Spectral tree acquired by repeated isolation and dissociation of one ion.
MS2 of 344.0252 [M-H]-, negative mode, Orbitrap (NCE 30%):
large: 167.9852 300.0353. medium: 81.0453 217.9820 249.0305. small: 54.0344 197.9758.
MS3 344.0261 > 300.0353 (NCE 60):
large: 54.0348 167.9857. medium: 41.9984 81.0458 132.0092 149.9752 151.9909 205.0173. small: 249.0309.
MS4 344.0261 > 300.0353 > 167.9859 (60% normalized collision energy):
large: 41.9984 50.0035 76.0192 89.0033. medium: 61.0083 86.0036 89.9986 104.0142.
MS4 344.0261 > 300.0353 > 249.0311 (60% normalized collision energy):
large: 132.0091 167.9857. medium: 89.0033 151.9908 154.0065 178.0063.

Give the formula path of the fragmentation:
C13H9ClF2N3O4- -(CO2)-> C12H9ClF2N3O2- -(C5H6F2N2)-> C7H3ClNO2-
C13H9ClF2N3O4- -(CO2)-> C12H9ClF2N3O2- -(CHF2)-> C11H8ClN3O2-
formula: C13H10ClF2N3O4
smiles: Cn1ncc(C(=O)O)c1C(=O)Nc1ccc(OC(F)F)c(Cl)c1
